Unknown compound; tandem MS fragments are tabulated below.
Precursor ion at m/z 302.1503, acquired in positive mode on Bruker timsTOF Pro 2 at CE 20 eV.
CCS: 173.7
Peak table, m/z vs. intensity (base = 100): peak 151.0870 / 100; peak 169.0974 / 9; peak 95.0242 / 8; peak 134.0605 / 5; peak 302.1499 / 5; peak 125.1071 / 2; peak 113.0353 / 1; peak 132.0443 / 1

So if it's [M+H]+, the molecule itself is 302.1503 - 1.0073 = 301.1430 Da.
Considering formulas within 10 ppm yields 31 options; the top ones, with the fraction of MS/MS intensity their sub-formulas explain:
C9H19N9OS -1.0 ppm, 99%
C16H19N3O3 +1.3 ppm, 100%
C13H20FN3O4 -2.5 ppm, 99%
C10H20N7O2P +4.7 ppm, 100%
C9H16FN9O2 +6.4 ppm, 100%
Equal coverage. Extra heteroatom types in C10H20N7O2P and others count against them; C16H19N3O3 stands (+1.3 ppm, RDBE 9).
MS2 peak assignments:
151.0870 C8H11N2O+, loss of C8H9NO2
134.0605 C8H8NO+, loss of C8H12N2O2
95.0242 C4H3N2O+, loss of C12H17NO2
Spectrum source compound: CC(C)Cn1cc(C(=O)Nc2ccccc2CC(=O)O)cn1, C16H19N3O3.
